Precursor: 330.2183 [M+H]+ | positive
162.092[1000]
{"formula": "C19H27N3O2", "name": "N-(1-{4-[ethyl(methyl)amino]benzoyl}piperidin-4-yl)cyclopropanecarboxamide", "smiles": "CCN(C)c1ccc(C(=O)N2CCC(NC(=O)C3CC3)CC2)cc1", "instrument": "Bruker timsTOF Pro 2", "collision_energy": "20 eV", "ccs": "187.3"}
